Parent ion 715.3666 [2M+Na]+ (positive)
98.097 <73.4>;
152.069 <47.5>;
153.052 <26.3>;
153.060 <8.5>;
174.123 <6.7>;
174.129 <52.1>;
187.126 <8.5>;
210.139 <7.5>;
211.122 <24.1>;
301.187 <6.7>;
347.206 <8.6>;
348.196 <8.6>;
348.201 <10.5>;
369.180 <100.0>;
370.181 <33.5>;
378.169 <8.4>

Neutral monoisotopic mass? 346.1893. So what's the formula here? C19H26N2O4. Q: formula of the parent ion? C38H52N4NaO8+. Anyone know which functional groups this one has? carboxylic acid, amide, tertiary amine, benzene ring, piperidine. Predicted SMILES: O=C(NC1(C(=O)O)CCCN(Cc2ccccc2)C1)C1CCCCO1. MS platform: Bruker timsTOF Pro 2. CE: 60 eV. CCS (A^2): 272.2.
